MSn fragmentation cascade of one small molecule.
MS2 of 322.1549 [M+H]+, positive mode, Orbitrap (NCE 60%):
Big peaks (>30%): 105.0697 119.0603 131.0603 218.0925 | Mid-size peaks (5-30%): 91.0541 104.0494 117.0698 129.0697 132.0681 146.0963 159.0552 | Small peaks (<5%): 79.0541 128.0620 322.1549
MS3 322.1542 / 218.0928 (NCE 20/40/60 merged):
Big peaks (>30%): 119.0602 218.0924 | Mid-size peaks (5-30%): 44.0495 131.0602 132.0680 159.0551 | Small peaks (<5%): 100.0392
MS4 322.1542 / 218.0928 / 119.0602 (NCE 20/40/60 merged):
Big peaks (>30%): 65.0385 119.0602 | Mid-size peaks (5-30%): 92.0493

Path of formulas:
C19H20N3O2+, minus C8H8 gives C11H12N3O2+, minus C4H5NO2 gives C7H7N2+
Which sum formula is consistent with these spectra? C19H19N3O2. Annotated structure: O=C(Cn1cnc2ccccc21)NCC1Cc2ccccc2CO1.
